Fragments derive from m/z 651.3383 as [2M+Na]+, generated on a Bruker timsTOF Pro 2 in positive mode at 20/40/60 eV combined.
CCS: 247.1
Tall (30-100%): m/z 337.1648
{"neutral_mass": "314.1743", "formula": "C17H22N4O2"}
